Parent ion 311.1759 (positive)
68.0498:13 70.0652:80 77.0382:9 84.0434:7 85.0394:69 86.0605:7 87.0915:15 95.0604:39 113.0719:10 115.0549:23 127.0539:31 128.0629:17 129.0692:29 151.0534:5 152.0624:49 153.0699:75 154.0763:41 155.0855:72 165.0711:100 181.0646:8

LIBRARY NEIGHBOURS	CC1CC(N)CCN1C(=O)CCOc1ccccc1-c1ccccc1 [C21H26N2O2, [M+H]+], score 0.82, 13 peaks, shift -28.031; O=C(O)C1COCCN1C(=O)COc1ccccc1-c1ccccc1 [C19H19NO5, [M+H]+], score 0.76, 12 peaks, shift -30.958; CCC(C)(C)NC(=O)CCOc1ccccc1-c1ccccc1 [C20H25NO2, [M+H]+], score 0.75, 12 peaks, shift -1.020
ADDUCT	[M+H]+
CANDIDATE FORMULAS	C14H25F3N2S (-1.4 ppm), C19H22N2O2 (+1.6 ppm), C13H24F2N2O4 (-5.8 ppm), C13H27ClN2O4 (+8.7 ppm); 25 CHNOPSFCl formulas within 10 ppm
FORMULA	C19H22N2O2
PRECURSOR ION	C19H23N2O2+
FRAGMENTS	165.0711 C13H9+, 155.0855 C12H11+, 153.0699 C12H9+, 85.0394 C3H5N2O+, 70.0652 C4H8N+
SMILES	C1CN(C(=O)CCOc2ccccc2-c2ccccc2)CC1N
INSTRUMENT	Bruker timsTOF Pro 2
COLLISION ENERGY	60 eV
CCS	171.0
